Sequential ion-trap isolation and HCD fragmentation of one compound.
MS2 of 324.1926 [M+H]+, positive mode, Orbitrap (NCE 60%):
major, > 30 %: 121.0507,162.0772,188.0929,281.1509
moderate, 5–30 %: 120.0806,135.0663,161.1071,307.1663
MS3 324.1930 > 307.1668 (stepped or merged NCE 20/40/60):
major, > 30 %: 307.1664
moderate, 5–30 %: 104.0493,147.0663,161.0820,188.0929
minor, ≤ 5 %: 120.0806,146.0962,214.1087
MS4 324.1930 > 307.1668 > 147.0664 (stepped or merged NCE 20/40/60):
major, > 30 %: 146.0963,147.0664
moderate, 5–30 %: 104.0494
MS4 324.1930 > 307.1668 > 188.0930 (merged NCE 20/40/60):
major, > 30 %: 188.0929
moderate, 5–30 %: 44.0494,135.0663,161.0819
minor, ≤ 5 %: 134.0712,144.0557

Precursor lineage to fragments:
C17H22N7+ -(H3N)-> C17H19N6+ -(C10H12N2)-> C7H7N4+
C17H22N7+ -(H3N)-> C17H19N6+ -(C8H9N)-> C9H10N5+
Provide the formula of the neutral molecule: C17H21N7. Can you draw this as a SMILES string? c1ccccc1N1CCN(c2ncnc3c2cnn3CCN)CC1.
